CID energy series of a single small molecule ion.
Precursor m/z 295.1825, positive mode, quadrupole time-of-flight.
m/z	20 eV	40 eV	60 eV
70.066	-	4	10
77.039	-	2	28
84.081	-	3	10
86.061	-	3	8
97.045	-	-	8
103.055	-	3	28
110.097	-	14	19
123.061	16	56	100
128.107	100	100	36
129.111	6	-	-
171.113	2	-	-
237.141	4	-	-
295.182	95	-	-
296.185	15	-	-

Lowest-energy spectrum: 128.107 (C7H14NO+) on top. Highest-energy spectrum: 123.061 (C8H8F+) on top.
{"adduct": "[M+H]+", "fragments": "128.107 C7H14NO+; 123.061 C8H8F+; 110.097 C7H12N+; 103.055 C8H7+; 84.081 C5H10N+", "formula": "C16H23FN2O2", "smiles": "Cc1cc(CNC(=O)CN2CC(C)OC(C)C2)ccc1F"}
